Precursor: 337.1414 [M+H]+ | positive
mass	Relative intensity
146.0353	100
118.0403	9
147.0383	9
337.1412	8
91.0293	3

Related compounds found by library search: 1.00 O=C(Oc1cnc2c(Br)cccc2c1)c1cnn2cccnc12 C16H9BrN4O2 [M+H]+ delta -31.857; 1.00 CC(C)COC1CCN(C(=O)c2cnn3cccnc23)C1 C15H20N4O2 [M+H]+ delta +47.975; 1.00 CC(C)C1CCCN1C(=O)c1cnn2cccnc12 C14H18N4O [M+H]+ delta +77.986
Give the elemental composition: C17H16N6O2
What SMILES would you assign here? n1cc2ccc(NC(=O)c3cnn4cccnc34)cc2n1CCOC
Can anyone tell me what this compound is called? N-[1-(2-methoxyethyl)-1H-indazol-6-yl]pyrazolo[1,5-a]pyrimidine-3-carboxamide
Which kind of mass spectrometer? Bruker timsTOF Pro 2
Which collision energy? 20/40/60 eV combined
CCS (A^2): 182.6
